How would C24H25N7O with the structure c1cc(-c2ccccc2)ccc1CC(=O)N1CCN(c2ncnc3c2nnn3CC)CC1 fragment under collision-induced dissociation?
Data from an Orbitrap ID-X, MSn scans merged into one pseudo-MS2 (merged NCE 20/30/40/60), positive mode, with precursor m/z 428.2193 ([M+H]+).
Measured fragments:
pk 135.0664 100,
pk 191.1038 53 C8H11N6+,
pk 234.1462 49 C10H16N7+,
pk 152.0619 38 C12H8+,
pk 167.0854 36 C13H11+,
pk 428.2197 22 C24H26N7O+,
pk 165.0698 20 C13H9+,
pk 206.1400 16
